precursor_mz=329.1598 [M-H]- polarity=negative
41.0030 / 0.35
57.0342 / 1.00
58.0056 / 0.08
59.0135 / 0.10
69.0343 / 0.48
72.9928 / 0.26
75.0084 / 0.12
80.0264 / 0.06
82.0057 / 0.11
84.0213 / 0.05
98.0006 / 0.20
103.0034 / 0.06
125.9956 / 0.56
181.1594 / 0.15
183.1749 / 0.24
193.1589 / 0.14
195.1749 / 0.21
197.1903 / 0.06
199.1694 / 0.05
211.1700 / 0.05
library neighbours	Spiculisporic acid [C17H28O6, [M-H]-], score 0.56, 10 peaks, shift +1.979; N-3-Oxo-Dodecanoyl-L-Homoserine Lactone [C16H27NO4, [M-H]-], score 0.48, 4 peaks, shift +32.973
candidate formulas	C10H19FN10O2 (-1.7 ppm), C16H26O7 (-2.4 ppm), C12H22F4N4O2 (-2.5 ppm); 23 CHNOPSFCl formulas within 5 ppm
formula	C16H26O7
class	Carboxylic acids and derivatives / Tricarboxylic acids and derivatives
name	4-decyl-3-hydroxy-5-oxooxolane-2,3-dicarboxylic acid
smiles	CCCCCCCCCCC1C(=O)OC(C(=O)O)C1(O)C(=O)O
instrument	Orbitrap ID-X
collision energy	NCE 60
